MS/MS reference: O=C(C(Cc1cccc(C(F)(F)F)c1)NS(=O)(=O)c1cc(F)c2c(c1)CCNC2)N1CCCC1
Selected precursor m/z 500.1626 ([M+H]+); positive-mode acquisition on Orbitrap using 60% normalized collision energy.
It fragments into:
55.054:13(C4H7+)  70.065:7(C4H8N+)  72.080:100(C4H10N+)  98.060:19(C5H8NO+)  103.054:12(C8H7+)  121.045:5(C8H6F+)  123.060:41(C8H8F+)  133.045:16(C9H6F+)  135.048:33  149.063:15  150.071:44(C9H9FN+)  166.066:53  168.082:12  178.078:16  198.038:6(C9H9FNOS+)  214.033:10(C9H9FNO2S+)
